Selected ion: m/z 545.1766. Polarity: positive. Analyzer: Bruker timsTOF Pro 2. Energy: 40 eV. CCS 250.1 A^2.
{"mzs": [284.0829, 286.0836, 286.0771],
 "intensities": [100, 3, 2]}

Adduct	[2M+Na]+
Formula	C13H15N3OS
Rdbe	8
